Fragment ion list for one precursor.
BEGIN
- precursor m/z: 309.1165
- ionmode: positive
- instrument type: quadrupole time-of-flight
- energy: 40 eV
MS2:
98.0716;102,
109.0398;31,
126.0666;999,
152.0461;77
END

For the [M+H]+ case the neutral comes to 309.1165 - 1.0073 = 308.1092 Da.
Of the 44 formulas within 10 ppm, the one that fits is C14H14F2N4O2 (+2.4 ppm, RDBE 9).
Assigned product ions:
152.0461 C6H6N3O2+, loss of C8H9F2N
126.0666 C5H8N3O+, loss of C9H7F2NO
109.0398 C5H5N2O+, loss of C9H10F2N2O
98.0716 C4H8N3+, loss of C10H7F2NO2
Confirmed: O=C(NCCc1cc(F)cc(F)c1)Nc1nccn(C)c1=O (C14H14F2N4O2).
